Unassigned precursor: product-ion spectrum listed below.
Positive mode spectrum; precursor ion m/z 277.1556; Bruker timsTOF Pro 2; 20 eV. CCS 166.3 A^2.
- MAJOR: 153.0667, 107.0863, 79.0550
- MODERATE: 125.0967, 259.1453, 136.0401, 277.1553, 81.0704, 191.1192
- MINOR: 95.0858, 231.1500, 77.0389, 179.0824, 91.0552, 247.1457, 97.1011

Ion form [M+H]+; neutral M computed as 277.1556 - 1.0073 = 276.1483.
Only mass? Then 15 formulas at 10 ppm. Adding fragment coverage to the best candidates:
C15H20N2O3 +3.4 ppm, 100%
C10H21ClN6O +6.5 ppm, 97%
C9H21N6O2P +7.1 ppm, 93%
With C15H20N2O3, the peak at m/z 231.1500 becomes C14H19N2O+; with C10H21ClN6O it stays unassigned.
Top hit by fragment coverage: C15H20N2O3 [+3.4 ppm, RDBE 7]
MS2 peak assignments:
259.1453 C15H19N2O2+, loss of water (H2O)
191.1192 C11H15N2O+, loss of C4H6O2
153.0667 C7H9N2O2+, loss of C8H12O
136.0401 C7H6NO2+, loss of C8H15NO
125.0967 C8H13O+, loss of C7H8N2O2
107.0863 C8H11+, loss of C7H10N2O3
95.0858 C7H11+, loss of C8H10N2O3
81.0704 C6H9+, loss of C9H12N2O3
79.0550 C6H7+, loss of C9H14N2O3
Matched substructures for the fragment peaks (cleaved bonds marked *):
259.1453 *CCC(NC(=O)c1cc(C2CC2)on1)C1(*)CCCC1
153.0667 *NC(=O)c1cc(C2CC2)on1
136.0401 *C(=O)c1cc(C2CC2)on1
125.0967 *C1CCOC12CCCC2
Everything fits O=C(NC1CCOC12CCCC2)c1cc(C2CC2)on1, a C15H20N2O3 molecule.
